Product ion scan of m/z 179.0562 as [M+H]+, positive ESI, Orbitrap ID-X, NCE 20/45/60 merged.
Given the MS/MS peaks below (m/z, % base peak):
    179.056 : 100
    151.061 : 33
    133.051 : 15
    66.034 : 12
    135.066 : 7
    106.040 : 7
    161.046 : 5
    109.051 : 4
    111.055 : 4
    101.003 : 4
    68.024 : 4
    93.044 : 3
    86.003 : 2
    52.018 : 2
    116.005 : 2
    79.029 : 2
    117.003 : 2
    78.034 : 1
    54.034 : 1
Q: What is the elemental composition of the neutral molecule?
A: C7H6N4O2
Q: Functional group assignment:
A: carboxylic acid, pyrimidine
Q: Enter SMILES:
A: c1nc2nc(C)c(C(=O)O)cn2n1
